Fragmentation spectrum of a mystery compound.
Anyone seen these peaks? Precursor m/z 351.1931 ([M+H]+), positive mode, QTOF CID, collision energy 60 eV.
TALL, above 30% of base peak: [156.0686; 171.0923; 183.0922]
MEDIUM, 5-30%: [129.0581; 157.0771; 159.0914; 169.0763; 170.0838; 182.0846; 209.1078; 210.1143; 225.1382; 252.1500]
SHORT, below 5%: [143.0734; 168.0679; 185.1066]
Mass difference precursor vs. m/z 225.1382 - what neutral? C4H6N4O. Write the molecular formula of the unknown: C19H22N6O. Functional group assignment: amide, aniline nitrogen, benzene ring, pyridine, piperidine, imidazole. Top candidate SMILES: c1cnc2ccc(C)cc2c1N1CCC(n2cnc(C(N)=O)c2N)CC1.
